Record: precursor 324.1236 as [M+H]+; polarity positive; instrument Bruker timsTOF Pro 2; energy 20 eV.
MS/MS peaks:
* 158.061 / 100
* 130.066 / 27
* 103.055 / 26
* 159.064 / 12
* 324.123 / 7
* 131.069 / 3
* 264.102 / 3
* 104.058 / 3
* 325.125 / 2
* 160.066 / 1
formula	C19H17NO4
smiles	COC(=O)Cc1ccc(OCc2coc(-c3ccccc3)n2)cc1
